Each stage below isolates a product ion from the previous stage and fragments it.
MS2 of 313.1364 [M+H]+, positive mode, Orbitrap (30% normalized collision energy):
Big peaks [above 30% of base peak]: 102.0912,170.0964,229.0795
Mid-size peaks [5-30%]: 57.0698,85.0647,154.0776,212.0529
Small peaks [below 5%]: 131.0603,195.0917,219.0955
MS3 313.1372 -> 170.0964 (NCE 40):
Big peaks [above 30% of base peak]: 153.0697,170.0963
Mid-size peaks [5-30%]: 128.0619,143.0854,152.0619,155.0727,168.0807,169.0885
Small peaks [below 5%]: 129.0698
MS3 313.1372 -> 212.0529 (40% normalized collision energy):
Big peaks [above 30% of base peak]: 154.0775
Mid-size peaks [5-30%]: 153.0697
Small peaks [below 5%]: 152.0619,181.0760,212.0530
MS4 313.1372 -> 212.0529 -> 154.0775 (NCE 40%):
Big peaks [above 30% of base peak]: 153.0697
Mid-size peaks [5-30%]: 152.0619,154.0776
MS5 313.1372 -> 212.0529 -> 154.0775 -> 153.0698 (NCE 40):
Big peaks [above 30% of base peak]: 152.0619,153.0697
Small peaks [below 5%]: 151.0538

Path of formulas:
C18H21N2OS+ -(C6H9NOS)-> C12H12N+
C18H21N2OS+ -(C5H11NO)-> C13H10NS+ -(CNS)-> C12H10+ -(H)-> C12H9+
Formula: C18H20N2OS
Propose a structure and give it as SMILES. c1(NC(=S)NC(=O)CC(C)C)ccc2c3c(cccc13)CC2
